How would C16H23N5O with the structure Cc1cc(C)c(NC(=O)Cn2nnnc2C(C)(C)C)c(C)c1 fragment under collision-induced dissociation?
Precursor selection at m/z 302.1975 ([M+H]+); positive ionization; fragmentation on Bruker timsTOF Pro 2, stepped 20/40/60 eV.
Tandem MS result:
strong (>30%): 302.1982 161.0839 148.1124 176.1075 133.0889 132.0813
medium (5-30%): 134.0963 91.0545
